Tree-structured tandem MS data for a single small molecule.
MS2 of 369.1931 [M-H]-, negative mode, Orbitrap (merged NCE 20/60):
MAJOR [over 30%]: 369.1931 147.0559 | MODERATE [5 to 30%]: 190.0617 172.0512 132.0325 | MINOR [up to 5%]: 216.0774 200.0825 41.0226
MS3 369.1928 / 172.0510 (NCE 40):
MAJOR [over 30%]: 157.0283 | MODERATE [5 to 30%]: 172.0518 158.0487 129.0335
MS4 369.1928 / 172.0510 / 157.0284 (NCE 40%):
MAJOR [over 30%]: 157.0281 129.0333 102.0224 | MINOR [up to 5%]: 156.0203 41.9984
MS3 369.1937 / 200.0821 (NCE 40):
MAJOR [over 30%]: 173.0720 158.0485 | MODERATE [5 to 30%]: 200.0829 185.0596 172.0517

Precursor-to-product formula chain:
C20H25N4O3-, minus C11H19NO2 gives C9H6N3O-, minus CH3 gives C8H3N3O-
C20H25N4O3-, minus C9H15NO2 gives C11H10N3O-
Formula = C20H26N4O3
Smiles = Cn1c(=O)[nH]c2ccc(C(=O)NC3CCN(C(=O)C4CCCCC4)C3)cc21
